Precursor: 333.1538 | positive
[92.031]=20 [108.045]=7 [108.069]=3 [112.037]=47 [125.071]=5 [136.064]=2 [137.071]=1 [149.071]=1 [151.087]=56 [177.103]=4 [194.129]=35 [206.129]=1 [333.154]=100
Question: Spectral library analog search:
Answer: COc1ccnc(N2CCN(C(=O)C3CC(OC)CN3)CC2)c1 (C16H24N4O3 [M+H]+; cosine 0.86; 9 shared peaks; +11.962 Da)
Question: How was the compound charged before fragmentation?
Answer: [M+H]+
Question: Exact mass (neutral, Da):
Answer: 332.1460
Question: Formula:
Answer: C14H19F3N4O2
Question: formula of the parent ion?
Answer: C14H20F3N4O2+
Question: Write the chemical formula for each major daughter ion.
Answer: 194.129 C10H16N3O+, 151.087 C8H11N2O+, 112.037 C3H5F3N+, 108.045 C6H6NO+, 92.031 C3H4F2N+
Question: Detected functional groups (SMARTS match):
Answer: amide; methoxy; secondary amine; pyridine; piperazine; trifluoromethyl
Question: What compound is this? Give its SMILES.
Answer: COc1ccnc(N2CCN(C(=O)CNCC(F)(F)F)CC2)c1
Question: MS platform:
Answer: Bruker timsTOF Pro 2
Question: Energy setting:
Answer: stepped 20/40/60 eV
Question: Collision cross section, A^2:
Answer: 170.7
